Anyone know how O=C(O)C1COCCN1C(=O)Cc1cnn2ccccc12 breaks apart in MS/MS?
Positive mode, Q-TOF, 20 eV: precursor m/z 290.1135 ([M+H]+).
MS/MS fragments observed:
m/z 131.0608: 999 C8H7N2+; 159.0559: 226 C9H7N2O+; 177.0661: 86; 244.1075: 38 C13H14N3O2+; 290.1140: 880 C14H16N3O4+
